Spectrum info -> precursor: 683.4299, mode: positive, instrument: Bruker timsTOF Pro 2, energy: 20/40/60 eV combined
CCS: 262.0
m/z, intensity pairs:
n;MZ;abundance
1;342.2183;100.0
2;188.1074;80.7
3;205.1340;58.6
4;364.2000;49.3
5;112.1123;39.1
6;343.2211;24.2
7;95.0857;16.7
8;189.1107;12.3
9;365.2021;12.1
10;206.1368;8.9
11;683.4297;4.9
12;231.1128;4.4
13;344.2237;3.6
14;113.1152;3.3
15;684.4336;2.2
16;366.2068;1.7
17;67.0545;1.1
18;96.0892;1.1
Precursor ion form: [2M+H]+. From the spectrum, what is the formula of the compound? C20H27N3O2. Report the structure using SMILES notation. O=C(NCc1cccc(NC(=O)C2CCC2)c1)NCC1CC=CCC1.
